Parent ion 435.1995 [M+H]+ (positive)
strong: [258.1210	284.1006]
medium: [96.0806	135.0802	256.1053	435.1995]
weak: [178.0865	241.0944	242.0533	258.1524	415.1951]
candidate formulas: C22H25F3N4O2 (-1.7 ppm), C28H23FN4 (+3.6 ppm), C21H32F2O5S (-3.7 ppm), C13H27N10O5P (+4.3 ppm); 87 CHNOPSFCl formulas within 5 ppm
formula: C22H25F3N4O2
fragments: 284.1006 C13H13F3N3O+, 258.1210 C12H15F3N3+, 256.1053 C12H13F3N3+, 135.0802 C9H11O+, 96.0806 C6H10N+
smiles: C1CN(C(=O)NCCc2ccc(OC)cc2)C2CN(c3ccc(C(F)(F)F)cn3)CC12
instrument: Orbitrap ID-X
collision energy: NCE 30%
